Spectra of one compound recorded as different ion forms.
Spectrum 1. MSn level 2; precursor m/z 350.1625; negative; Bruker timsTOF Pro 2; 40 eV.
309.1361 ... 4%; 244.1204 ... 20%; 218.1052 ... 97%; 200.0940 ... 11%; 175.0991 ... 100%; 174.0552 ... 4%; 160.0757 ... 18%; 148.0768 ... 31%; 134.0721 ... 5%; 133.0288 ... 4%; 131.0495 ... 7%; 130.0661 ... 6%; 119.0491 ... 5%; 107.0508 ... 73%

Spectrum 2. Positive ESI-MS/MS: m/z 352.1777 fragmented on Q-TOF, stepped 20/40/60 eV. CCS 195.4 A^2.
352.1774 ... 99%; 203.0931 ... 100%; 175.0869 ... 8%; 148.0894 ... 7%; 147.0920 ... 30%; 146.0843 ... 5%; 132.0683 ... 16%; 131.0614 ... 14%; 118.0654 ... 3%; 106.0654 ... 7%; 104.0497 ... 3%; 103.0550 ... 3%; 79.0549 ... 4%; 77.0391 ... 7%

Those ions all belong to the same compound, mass 351.1698 from 350.1625 as [M-H]-, 351.1704 from 352.1777 as [M+H]+.
Formula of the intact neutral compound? C19H21N5O2
Main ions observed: from the [M+H]+ precursor, 203.0931 C10H11N4O+, 106.0654 C7H8N+, 79.0549 C6H7+, 77.0391 C6H5+
Proposed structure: Cc1nn(C)c(C)c1-c1cc(C(=O)NC2COc3ccccc3C2)[nH]n1
